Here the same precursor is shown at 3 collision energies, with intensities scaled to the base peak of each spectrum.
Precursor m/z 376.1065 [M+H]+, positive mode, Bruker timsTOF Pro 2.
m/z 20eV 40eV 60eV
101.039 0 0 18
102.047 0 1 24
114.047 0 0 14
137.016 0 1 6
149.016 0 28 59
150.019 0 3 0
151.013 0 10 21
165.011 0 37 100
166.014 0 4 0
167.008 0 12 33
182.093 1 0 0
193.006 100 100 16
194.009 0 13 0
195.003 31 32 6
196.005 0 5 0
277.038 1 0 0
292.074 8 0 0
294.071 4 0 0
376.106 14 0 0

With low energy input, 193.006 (C10H6ClO2+) is the prominent product ion; with high energy input, 165.011 (C9H6ClO+) is.
- Major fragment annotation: 193.006 C10H6ClO2+; 165.011 C9H6ClO+; 149.016 C9H6Cl+; 114.047 C9H6+; 102.047 C8H6+; 101.039 C8H5+
- Predicted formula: C18H18ClN3O4
- What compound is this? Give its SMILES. COC1CC(c2nnc(C)o2)N(C(=O)C2=Cc3cc(Cl)ccc3OC2)C1
